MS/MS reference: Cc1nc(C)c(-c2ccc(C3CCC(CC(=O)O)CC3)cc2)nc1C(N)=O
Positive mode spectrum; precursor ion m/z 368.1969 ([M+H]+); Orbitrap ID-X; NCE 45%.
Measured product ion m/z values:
#mz|abundance|assignment
79.054|111|C6H7+
81.070|746|C6H9+
95.085|291|C7H11+
123.080|82|C8H11O+
129.070|94|C10H9+
183.092|1000|C12H11N2+
195.092|156|C13H11N2+
195.117|77|
237.128|70|
259.124|62|C18H15N2+
323.177|140|C20H23N2O2+
368.198|150|C21H26N3O3+
